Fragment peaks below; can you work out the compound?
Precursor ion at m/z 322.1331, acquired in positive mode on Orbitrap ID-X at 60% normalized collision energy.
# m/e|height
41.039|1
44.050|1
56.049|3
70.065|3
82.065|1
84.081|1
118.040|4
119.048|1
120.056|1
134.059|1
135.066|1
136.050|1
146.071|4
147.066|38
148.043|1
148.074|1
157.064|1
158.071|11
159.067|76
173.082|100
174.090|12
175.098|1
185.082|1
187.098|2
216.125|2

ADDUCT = [M+H]+
FORMULA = C14H19N5O2S
NAME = N-methyl-N-[(1-{7H-pyrrolo[2,3-d]pyrimidin-4-yl}azetidin-3-yl)methyl]cyclopropanesulfonamide
SMILES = CN(CC1CN(c2ncnc3[nH]ccc23)C1)S(=O)(=O)C1CC1
